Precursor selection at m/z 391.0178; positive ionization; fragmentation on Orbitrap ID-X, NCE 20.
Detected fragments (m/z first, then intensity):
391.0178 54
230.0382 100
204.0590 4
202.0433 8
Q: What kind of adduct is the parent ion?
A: [M+H]+
Q: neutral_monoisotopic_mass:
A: 390.0109
Q: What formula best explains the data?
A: C17H12Cl2N4OS
Q: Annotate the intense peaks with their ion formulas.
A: 230.0382 C11H8N3OS+; 204.0590 C10H10N3S+; 202.0433 C10H8N3S+
Q: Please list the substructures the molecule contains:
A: amide, thioether, benzene ring, pyridine, aryl chloride
Q: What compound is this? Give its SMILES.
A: O=C(CSc1ccc(-c2cccnc2)nn1)Nc1cc(Cl)ccc1Cl
